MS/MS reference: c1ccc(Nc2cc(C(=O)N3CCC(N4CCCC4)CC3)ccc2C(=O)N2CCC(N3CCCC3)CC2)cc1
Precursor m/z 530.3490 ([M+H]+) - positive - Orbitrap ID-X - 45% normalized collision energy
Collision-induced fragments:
222.0553	100% [C14H8NO2+]
155.1544	61% [C9H19N2+]
110.0964	32% [C7H12N+]
376.2022	25% [C23H26N3O2+]
84.0808	22% [C5H10N+]
153.1388	19% [C9H17N2+]
72.0807	9% [C4H10N+]
124.1120	6% [C8H14N+]
